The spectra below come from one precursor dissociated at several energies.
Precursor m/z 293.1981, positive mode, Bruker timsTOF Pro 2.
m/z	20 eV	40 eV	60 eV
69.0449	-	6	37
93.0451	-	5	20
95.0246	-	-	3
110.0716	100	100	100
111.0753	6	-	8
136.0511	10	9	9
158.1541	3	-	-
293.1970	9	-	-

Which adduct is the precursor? [M+H]+. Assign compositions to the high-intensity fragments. 136.0511 C6H6N3O+; 110.0716 C5H8N3+; 93.0451 C5H5N2+; 69.0449 C3H5N2+. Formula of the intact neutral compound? C15H24N4O2. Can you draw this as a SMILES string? Cc1nccc(NC(=O)NCC2CCOC2C(C)(C)C)n1.
